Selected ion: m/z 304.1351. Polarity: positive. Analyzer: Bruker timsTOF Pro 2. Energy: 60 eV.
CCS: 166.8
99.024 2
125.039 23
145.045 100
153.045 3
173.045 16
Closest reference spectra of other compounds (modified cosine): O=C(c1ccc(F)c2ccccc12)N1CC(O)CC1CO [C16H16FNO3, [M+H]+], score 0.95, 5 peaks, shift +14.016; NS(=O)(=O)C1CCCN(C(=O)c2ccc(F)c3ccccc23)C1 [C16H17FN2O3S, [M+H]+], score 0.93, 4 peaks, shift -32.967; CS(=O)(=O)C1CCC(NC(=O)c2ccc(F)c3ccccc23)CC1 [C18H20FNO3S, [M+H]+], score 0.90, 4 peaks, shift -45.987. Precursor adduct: [M+H]+. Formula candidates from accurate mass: C17H18FNO3 (+2.5 ppm), C11H20F3NO5 (-5.1 ppm), C10H21N7S2 (-7.1 ppm); 34 CHNOPSFCl formulas within 10 ppm. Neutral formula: C17H18FNO3. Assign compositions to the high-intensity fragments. 145.045 C10H6F+; 125.039 C10H5+. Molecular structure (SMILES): COC1CC(CO)N(C(=O)c2ccc(F)c3ccccc23)C1. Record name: [(2S,4R)-1-(4-fluoronaphthalene-1-carbonyl)-4-methoxypyrrolidin-2-yl]methanol.
